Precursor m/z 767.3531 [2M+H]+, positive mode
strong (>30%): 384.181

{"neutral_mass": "383.1733", "formula": "C22H25NO5", "fragments": "384.181 C22H26NO5+", "instrument": "Bruker timsTOF Pro 2", "collision_energy": "20 eV", "ccs": "278.1"}
